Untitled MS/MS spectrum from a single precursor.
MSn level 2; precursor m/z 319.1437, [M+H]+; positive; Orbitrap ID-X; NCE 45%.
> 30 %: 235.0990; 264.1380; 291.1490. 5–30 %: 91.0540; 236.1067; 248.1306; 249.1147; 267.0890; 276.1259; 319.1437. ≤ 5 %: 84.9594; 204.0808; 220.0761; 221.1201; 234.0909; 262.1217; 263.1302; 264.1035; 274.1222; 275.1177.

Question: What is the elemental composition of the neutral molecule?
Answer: C20H18N2O2
Question: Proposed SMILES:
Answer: COc1cccc(-c2cc(C(=O)NC3CC3)c3ccccc3n2)c1
